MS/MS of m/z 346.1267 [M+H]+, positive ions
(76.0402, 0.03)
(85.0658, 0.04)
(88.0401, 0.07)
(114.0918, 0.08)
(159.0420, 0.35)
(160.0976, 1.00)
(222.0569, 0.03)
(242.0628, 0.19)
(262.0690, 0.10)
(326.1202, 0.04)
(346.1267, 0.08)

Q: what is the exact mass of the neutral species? 345.1188
Formulas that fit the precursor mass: C19H20FNO2S (-1.3 ppm), C16H18F3NO4 (+1.8 ppm), C12H20N5O5P (-2.3 ppm), C10H20FN3O9 (+3.1 ppm), C16H19ClF3N3 (-7.3 ppm); 68 CHNOPSFCl formulas within 10 ppm
Suggest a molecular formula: C16H18F3NO4
MS2 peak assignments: 262.0690 C11H11F3NO3+, 242.0628 C11H10F2NO3+, 160.0976 C7H14NO3+, 159.0420 C8H6F3+, 114.0918 C6H12NO+
Compound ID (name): 2-[N-(oxan-4-yl)-2-[2-(trifluoromethyl)phenyl]acetamido]acetic acid
Give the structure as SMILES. O=C(O)CN(C(=O)Cc1ccccc1C(F)(F)F)C1CCOCC1
Instrument: Bruker timsTOF Pro 2
Which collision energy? 20 eV
CCS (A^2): 171.2
